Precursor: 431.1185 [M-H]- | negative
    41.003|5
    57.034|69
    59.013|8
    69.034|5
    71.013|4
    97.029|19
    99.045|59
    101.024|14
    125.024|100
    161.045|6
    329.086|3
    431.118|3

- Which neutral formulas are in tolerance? C23H20N4O3S (+0.4 ppm), C14H23ClF6N2O4 (+1.7 ppm), C18H24O12 (-2.3 ppm); 123 CHNOPSFCl formulas within 5 ppm
- Give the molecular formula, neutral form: C18H24O12
- What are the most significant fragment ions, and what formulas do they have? 125.024 C6H5O3-; 99.045 C5H7O2-; 57.034 C3H5O-
- Identify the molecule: Licoagroside B
- Compound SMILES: C1(O)C(COC(=O)CC(C)(O)CC(=O)O)OC(Oc2c(C)occc2=O)C(O)C1O
- In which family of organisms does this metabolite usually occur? Fabaceae
- Instrument: Orbitrap ID-X
- Which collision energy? stepped or merged NCE 15/20/30/60
